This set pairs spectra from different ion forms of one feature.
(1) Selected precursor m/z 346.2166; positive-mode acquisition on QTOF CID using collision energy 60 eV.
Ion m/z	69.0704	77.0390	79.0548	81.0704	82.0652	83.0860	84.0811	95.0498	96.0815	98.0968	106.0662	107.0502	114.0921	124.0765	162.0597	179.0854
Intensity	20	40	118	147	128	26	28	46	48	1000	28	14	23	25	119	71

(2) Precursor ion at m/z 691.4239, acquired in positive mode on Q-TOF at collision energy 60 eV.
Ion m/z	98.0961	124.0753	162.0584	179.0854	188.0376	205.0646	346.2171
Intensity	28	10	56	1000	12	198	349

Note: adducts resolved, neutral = 345.2093 from 346.2166 as [M+H]+; 345.2083 from 691.4239 as [2M+H]+.
Q: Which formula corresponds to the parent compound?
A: C16H31N3O3S
Q: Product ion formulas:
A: from the [2M+H]+ precursor, 162.0584 C6H12NO2S+
Q: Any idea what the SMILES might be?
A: CC1(C)CCC(CNC(=O)N2CCC(CS(N)(=O)=O)CC2)CC1
Q: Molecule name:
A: N-[(4,4-dimethylcyclohexyl)methyl]-4-(sulfamoylmethyl)piperidine-1-carboxamide
